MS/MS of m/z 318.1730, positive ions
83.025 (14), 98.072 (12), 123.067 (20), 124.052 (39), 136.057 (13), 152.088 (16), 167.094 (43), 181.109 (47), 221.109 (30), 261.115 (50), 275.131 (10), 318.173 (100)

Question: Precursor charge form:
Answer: [M+H]+
Question: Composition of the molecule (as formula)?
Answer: C16H20FN5O
Question: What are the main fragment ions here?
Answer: 261.115 C13H14FN4O+; 181.109 C8H13N4O+; 167.094 C7H11N4O+
Question: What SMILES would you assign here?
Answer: Cc1nc(C(=O)N2CCN(c3cccc(F)c3)CC2C)n(C)n1
Question: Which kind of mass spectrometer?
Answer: Bruker timsTOF Pro 2
Question: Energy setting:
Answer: stepped 20/40/60 eV
Question: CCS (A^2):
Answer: 166.7
